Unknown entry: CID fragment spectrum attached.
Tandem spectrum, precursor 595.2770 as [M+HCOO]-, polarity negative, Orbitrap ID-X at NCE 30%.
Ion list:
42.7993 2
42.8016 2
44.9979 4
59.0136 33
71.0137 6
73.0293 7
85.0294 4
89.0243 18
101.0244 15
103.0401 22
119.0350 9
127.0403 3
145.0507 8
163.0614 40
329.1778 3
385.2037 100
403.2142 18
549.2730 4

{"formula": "C29H42O10", "rdbe": "9", "np_class": "Terpenoids > Steroids", "groups": "lactone; aldehyde; alcohol; glycoside; steroid-type tetracycle", "smiles": "CC1OC(OC2CCC3(C=O)C4CCC5(C)C(C6=CC(=O)OC6)CCC5(O)C4CCC3(O)C2)C(O)C(O)C1O", "name": "Convallatoxin", "reported_from": "Convallaria majalis, Antiaris toxicaria, Streblus asper, among others"}
